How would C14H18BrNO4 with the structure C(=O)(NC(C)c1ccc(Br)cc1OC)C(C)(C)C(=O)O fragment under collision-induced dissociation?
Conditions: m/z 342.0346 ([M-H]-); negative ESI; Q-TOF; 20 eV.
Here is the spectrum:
342.0353|63 C14H17BrNO4-, 298.0436|93 C13H17BrNO2-, 266.0197|490 C12H13BrNO-, 218.1189|61 C13H16NO2-, 186.0930|41 C12H12NO-, 78.9194|1000 Br-
CCS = 175.8
